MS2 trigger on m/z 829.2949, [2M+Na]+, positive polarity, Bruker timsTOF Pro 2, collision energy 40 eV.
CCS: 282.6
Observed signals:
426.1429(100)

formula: C23H21N3O4
